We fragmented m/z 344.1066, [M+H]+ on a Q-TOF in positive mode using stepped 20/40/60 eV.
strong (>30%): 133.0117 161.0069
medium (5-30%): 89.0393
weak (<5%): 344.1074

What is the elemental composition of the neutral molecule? C17H17N3O3S
Suggested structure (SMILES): s1ccc2cc(C(=O)N3CC(OC)CC3c3nc(C)no3)ccc12
